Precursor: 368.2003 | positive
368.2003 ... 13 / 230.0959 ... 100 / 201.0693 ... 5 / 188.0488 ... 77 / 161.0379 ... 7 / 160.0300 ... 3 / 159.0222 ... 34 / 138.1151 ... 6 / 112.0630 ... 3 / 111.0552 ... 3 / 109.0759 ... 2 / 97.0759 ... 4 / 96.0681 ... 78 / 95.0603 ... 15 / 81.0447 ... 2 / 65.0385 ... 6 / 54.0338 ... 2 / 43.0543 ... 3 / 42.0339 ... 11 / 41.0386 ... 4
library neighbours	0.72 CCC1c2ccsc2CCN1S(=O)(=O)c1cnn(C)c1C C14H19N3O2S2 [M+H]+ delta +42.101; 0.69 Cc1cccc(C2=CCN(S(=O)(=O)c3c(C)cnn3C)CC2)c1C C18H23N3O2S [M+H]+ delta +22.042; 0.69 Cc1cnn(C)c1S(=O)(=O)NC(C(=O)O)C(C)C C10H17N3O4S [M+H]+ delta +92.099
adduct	[M+H]+
candidate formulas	C18H29N3O3S (+0.2 ppm), C11H29N9OS2 (-1.7 ppm), C16H31FNO5P (+1.7 ppm), C18H27ClFN5 (-2.4 ppm); 25 CHNOPSFCl formulas within 5 ppm
formula	C18H29N3O3S
smiles	Cc1nn(C(C)C)c(C)c1S(=O)(=O)N1CC2(CCOCC2)C1C1CC1
instrument	Orbitrap ID-X, MSn scans merged into one pseudo-MS2
collision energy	stepped or merged NCE 20/30/40/60
